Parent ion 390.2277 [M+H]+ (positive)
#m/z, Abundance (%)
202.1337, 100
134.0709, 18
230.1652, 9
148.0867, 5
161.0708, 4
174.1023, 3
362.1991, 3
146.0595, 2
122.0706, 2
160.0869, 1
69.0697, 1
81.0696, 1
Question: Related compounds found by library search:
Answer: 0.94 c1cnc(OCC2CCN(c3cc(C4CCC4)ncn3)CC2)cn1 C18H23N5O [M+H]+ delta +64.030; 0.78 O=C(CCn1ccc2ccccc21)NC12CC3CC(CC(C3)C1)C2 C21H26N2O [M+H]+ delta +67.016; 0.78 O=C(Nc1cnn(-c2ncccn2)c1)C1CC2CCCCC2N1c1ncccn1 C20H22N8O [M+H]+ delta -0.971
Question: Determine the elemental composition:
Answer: C23H27N5O
Question: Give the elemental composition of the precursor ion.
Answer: C23H28N5O+
Question: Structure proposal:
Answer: c1c(C2CCC2)ncnc1N1CCC(Cn2c(C)nc3ccccc3c2=O)CC1
Question: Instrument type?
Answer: Orbitrap ID-X
Question: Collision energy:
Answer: NCE 60
